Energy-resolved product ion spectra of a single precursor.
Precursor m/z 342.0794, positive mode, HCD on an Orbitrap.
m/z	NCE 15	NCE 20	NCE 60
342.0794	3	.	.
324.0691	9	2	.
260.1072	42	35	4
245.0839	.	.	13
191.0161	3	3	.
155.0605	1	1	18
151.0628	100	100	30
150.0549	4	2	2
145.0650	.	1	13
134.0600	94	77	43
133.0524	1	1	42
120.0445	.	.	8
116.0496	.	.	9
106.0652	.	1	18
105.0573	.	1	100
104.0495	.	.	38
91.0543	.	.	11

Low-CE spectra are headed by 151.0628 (C8H9NO2+); high-CE spectra are headed by 105.0573 (C7H7N+).
{"adduct": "[M+H]+", "fragments": "151.0628 C8H9NO2+; 134.0600 C8H8NO+; 133.0524 C8H7NO+; 106.0652 C7H8N+; 105.0573 C7H7N+; 104.0495 C7H6N+; 91.0543 C7H7+", "formula": "C18H15NO4S", "smiles": "CN(c1ccccc1C(=O)O)S(=O)(=O)c1cccc2ccccc12"}
